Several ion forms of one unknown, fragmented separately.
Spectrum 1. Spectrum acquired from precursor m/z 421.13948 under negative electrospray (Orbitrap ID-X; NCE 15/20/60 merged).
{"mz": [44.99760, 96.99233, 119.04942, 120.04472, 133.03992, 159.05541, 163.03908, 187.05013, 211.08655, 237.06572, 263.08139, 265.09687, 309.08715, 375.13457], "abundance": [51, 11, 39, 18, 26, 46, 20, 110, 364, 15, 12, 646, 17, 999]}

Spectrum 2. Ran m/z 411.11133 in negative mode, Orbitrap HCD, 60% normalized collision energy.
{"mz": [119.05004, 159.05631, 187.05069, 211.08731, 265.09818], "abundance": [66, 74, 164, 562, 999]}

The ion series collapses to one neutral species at 376.1413 from 421.13948 as [M+HCOO]-; 376.1419 from 411.11133 as [M+Cl]-.
What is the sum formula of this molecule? C22H20N2O4
Interpreted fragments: from the [M+HCOO]- precursor, 375.13457 C22H19N2O4-, 265.09687 C16H13N2O2-, 211.08655 C13H11N2O-, 159.05541 C9H7N2O-, 44.99760 CHO2-
Q: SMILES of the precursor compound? O=C(Nc1cccc(NC(=O)C2C3CC4OC(=O)C2C4C3)c1)c1ccccc1
